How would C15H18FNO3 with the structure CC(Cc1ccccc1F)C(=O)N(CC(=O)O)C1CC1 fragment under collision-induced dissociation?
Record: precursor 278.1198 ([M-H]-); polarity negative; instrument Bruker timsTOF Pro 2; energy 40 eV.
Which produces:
143.0500	999 = C10H7O-
157.0655	735
148.0326	692 = C9H5FO-
114.0555	568 = C5H8NO2-
115.0548	540 = C9H7-
95.0294	380 = C6H4F-
135.0608	284 = C9H8F-
109.0453	280 = C7H6F-
172.0771	260 = C11H10NO-
163.0549	142
75.0234	133 = C6H3-
159.0816	113
86.0236	63 = C3H4NO2-
145.0650	48 = C10H9O-
156.0576	42
141.0706	37
158.0622	36
93.0337	36 = C6H5O-
198.0910	31 = C13H12NO-
107.0488	29 = C7H7O-
Collision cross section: 164.7
